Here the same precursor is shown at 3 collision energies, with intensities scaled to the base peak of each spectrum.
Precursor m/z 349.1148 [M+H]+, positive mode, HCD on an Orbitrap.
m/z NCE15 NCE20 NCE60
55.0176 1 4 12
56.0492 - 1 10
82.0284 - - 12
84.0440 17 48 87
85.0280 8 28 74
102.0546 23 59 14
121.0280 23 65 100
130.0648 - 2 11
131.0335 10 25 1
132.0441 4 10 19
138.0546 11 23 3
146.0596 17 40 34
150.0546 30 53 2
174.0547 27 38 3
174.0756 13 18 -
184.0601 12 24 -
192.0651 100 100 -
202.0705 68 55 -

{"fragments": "202.0705 C8H12NO5+; 184.0601 C8H10NO4+; 174.0756 C7H12NO4+; 150.0546 C8H8NO2+; 138.0546 C7H8NO2+; 131.0335 C5H7O4+; 102.0546 C4H8NO2+; 85.0280 C4H5O2+", "formula": "C15H16N4O6", "smiles": "O=C(O)CCC(NC(=O)CCn1nnc2ccccc2c1=O)C(=O)O"}
